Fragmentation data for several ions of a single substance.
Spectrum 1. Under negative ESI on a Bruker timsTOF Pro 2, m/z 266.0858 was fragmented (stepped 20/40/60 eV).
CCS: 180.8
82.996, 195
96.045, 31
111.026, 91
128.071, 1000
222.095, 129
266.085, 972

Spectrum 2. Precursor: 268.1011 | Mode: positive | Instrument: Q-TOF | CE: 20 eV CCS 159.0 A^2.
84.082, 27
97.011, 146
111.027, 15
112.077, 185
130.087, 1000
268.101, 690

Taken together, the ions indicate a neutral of 267.0931 from 266.0858 as [M-H]-, 267.0938 from 268.1011 as [M+H]+.
{"formula": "C13H17NO3S", "fragments": "from the [M+H]+ precursor, 130.087 C6H12NO2+; 112.077 C6H10NO+; 97.011 C5H5S+", "smiles": "O=C(O)C1CCN(C(=O)CCc2cccs2)CC1", "name": "1-[3-(thiophen-2-yl)propanoyl]piperidine-4-carboxylic acid"}
